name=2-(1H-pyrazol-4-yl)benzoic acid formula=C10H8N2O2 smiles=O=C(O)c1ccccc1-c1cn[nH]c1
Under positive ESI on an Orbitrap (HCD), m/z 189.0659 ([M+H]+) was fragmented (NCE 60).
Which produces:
Product m/z,intensity
116.0495,1.00
89.0385,0.89
153.0448,0.32
171.0555,0.14
115.0543,0.10
142.0527,0.09
134.0601,0.08
144.0445,0.06
143.0605,0.04
126.0340,0.03
65.0386,0.02
